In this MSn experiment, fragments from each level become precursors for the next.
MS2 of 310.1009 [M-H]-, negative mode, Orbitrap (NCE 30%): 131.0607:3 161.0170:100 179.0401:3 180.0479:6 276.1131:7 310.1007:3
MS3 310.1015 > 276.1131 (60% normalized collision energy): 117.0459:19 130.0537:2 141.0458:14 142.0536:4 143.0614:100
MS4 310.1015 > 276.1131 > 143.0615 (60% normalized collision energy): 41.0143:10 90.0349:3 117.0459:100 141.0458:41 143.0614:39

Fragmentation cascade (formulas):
C17H16N3OS- -(H2S)-> C17H14N3O-
{"formula": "C17H17N3OS", "smiles": "S(CC(=O)NCc1ccccc1)Cc1nc2ccccc2[nH]1"}
